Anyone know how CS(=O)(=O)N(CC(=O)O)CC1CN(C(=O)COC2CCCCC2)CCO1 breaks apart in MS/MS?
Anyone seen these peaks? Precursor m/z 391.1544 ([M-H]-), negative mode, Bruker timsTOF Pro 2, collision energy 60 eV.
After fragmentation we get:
strong (>30%): 63.9634 78.9864 173.0934
medium (5-30%): 93.9973 108.0124 118.0508 157.0868 198.1113
weak (<5%): 74.0248 92.9890 200.1282 313.1714
